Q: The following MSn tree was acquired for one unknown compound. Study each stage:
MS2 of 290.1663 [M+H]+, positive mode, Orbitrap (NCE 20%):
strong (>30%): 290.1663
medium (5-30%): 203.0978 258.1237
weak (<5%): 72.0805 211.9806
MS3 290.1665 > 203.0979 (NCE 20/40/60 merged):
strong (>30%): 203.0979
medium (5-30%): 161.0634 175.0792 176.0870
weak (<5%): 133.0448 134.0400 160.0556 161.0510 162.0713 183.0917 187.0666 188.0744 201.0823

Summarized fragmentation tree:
C16H21FN3O+ -(C4H9NO)-> C12H12FN2+
FORMULA: C16H20FN3O
SMILES: CCN(C)C(=O)C(C)Nc1cc(C)nc2ccc(F)cc12
